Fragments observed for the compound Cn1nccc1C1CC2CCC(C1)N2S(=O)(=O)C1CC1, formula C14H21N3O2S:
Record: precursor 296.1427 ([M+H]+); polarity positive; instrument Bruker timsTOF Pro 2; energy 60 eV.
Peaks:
68.050 37
80.050 52
81.046 37
82.066 72
83.061 230
95.061 328
109.077 398
123.092 999
